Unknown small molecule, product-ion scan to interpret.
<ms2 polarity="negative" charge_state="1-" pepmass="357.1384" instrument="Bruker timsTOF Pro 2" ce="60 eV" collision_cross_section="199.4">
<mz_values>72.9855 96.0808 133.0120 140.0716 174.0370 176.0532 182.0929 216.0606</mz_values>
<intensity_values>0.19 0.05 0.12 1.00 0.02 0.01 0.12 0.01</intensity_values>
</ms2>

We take [M-H]-, so the intact neutral weighs 357.1384 + 1.0073 = 358.1457 Da.
Taking C18H22N4O2S from the 77 candidates at 10 ppm (-1.9 ppm error, RDBE 10).
Assigned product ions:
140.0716 C7H10NO2-, loss of C11H11N3S
96.0808 C6H10N-, loss of C12H11N3O2S
Fragment-to-structure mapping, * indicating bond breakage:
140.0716 *C(=O)CNC(=O)C(C)(C)C
Result: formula C18H22N4O2S, SMILES CC(C)(C)C(=O)NCC(=O)Nc1nnc(C2(c3ccccc3)CC2)s1
